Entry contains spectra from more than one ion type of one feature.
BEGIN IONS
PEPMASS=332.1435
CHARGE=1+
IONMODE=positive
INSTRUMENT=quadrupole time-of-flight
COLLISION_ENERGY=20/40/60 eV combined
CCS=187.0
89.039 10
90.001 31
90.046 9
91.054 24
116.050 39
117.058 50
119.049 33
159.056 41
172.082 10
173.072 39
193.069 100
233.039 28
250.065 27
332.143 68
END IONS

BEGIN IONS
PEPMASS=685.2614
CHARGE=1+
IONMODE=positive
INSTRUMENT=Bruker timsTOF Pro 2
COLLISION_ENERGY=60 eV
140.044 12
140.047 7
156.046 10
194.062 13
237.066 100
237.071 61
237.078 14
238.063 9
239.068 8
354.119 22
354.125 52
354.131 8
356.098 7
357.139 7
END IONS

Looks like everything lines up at 331.1362 from 332.1435 as [M+H]+, 331.1361 from 685.2614 as [2M+Na]+ neutral.
{"formula": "C17H21N3O2S", "fragments": "from the [M+H]+ precursor, 250.065 C11H12N3O2S+; 233.039 C11H9N2O2S+; 159.056 C9H7N2O+; 91.054 C7H7+; 90.001 C2H4NOS+", "smiles": "Cc1ccccc1-c1nnc(SCC(=O)NC2CCCCC2)o1", "name": "N-cyclohexyl-2-{[5-(2-methylphenyl)-1,3,4-oxadiazol-2-yl]sulfanyl}acetamide"}
